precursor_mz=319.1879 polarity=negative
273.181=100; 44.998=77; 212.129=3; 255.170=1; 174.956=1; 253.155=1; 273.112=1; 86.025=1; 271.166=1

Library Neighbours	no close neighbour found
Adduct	[M+HCOO]-
Candidate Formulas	C13H26N2O4 (+1.6 ppm), C14H22N6 (-3.3 ppm), C16H25F3 (-4.2 ppm)
Formula	C13H26N2O4
Neutral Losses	CH2O2 (formic acid from the adduct) to 273.181
Smiles	O=C(CCCCCCCC(=O)NCCO)NCCO
Name	Adelmidrol
Instrument	Orbitrap ID-X
Collision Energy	20% (normalized)
